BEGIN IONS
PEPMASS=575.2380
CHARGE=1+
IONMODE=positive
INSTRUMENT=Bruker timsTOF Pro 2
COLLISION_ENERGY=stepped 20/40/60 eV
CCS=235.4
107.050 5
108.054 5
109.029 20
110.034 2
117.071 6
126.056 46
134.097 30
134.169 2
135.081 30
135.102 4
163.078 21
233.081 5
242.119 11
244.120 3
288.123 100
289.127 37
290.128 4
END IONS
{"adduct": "[2M+H]+", "formula": "C16H17NO4", "fragments": "288.123 C16H18NO4+; 163.078 C10H11O2+; 135.081 C9H11O+; 134.097 C9H12N+; 126.056 C6H8NO2+", "smiles": "CCC(NC(=O)c1coc(C)c1)(C(=O)O)c1ccccc1"}
